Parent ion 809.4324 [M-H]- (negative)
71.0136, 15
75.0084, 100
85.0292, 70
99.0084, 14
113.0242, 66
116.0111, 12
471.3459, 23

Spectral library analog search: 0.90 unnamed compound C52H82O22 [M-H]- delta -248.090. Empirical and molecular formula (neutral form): C42H66O15. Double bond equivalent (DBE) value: 10. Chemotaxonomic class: Lipids and lipid-like molecules > Prenol lipids > Terpene glycosides. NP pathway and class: Terpenoids; Triterpenoids. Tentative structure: CC1(C)CCC2(C(=O)OC3OC(CO)C(O)C(O)C3O)CCC3(C)C(=CCC4C5(C)CC(O)C(OC6OC(C(=O)O)C(O)C(O)C6O)C(C)(C)C5CCC43C)C2C1. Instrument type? Orbitrap ID-X. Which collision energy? NCE 45.
